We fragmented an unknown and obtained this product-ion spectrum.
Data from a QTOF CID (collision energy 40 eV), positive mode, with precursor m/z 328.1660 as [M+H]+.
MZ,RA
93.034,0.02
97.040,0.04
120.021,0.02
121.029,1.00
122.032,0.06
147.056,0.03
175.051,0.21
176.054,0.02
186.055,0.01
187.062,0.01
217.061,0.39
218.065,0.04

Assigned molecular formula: C18H21N3O3. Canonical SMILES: Cc1nc(COc2ccccc2C(=O)N2CC3CCCC3C2)no1.
